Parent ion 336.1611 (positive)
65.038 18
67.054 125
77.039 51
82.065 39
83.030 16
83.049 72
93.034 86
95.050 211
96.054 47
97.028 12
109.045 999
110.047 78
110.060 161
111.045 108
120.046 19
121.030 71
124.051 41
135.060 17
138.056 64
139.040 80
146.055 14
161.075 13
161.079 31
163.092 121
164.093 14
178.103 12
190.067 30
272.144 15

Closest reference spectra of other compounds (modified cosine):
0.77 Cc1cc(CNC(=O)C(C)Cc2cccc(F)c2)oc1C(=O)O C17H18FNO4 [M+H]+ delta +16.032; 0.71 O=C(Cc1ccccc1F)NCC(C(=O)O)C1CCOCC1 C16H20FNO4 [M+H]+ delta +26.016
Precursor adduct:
[M+H]+
Formula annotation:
C18H22FNO4
Molecular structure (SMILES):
C1CC(NC(=O)C2=CC(O)C(O)C(O)C2)CC1c1cccc(F)c1
Name:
(3R,4S,5R)-N-[3-(3-fluorophenyl)cyclopentyl]-3,4,5-trihydroxycyclohex-1-ene-1-carboxamide
MS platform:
Bruker timsTOF Pro 2
Collision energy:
40 eV
CCS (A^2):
190.4
